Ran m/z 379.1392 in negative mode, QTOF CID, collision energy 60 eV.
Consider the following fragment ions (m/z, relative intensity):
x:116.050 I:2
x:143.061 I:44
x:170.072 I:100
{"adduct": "[M-H]-", "formula": "C18H19F3N4O2", "smiles": "C(CC1CCCO1)(NC(=O)Nc1cnc(-c2ccccc2)nc1)C(F)(F)F"}
